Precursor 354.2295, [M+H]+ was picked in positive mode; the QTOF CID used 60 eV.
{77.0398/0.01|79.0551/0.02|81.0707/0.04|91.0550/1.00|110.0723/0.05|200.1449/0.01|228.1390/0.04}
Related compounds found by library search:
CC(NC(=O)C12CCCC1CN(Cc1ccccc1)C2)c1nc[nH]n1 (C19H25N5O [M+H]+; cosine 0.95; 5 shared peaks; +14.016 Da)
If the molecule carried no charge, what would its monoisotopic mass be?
353.2216
Formula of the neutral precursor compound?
C20H27N5O
Composition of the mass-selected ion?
C20H28N5O+
Please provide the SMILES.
CC(NC(=O)C12CCCC1CN(Cc1ccccc1)C2)c1ncnn1C
